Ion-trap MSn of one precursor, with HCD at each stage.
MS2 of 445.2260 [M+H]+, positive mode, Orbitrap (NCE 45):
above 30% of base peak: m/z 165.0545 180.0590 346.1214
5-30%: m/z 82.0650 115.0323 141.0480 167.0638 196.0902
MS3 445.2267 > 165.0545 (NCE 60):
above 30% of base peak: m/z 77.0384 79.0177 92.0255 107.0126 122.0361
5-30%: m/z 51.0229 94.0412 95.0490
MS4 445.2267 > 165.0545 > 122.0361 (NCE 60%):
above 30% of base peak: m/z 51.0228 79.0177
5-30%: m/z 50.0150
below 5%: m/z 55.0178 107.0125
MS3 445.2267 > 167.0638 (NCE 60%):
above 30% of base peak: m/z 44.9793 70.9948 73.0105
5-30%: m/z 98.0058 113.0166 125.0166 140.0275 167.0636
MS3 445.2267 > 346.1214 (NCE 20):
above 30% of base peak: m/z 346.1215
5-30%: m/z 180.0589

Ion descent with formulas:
C23H33N4O3S+ -(C14H24N4S)-> C9H9O3+ -(C2H3O)-> C7H6O2+
C23H33N4O3S+ -(C15H22N2O3)-> C8H11N2S+
C23H33N4O3S+ -(C6H13N)-> C17H20N3O3S+
- Candidate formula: C23H32N4O3S
- Top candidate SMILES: COc1ccc(C(=O)N2CCN(c3nc(CN4CCC(C)CC4)cs3)CC2)c(OC)c1
- Any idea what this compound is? 1-(2,4-DIMETHOXYBENZOYL)-4-{4-[(4-METHYLPIPERIDIN-1-YL)METHYL]-1,3-THIAZOL-2-YL}PIPERAZINE
